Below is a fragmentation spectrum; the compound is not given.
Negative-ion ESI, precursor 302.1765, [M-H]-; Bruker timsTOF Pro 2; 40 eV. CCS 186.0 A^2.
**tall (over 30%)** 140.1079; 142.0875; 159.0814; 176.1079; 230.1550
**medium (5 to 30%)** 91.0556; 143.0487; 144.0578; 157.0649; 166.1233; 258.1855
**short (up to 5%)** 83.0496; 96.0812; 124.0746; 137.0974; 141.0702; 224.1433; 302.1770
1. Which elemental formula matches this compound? C18H25NO3
2. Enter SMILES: C(C(=O)O)C1CCN(C(=O)CC(C)c2ccccc2C)CC1
